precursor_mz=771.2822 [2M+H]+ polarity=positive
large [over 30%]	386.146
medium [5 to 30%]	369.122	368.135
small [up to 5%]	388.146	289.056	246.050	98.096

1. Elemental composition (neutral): C19H20FN5OS
2. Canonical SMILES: NCC1CCCCN1C(=O)c1nc(-c2cccs2)n(-c2ccc(F)cc2)n1
3. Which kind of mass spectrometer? Bruker timsTOF Pro 2
4. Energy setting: 20/40/60 eV combined
5. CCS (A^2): 263.2
